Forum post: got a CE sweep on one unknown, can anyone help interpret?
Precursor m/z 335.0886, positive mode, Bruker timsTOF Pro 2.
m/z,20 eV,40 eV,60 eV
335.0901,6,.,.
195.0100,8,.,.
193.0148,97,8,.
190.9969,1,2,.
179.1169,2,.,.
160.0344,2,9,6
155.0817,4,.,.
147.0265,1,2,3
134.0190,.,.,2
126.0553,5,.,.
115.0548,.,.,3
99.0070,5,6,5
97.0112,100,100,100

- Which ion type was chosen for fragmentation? [M+H]+
- Fragment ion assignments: 97.0112 C5H5S+
- From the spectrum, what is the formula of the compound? C16H18N2O2S2
- Write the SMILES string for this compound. O=C(NCc1ccsc1)C1(C(=O)NCc2ccsc2)CCC1
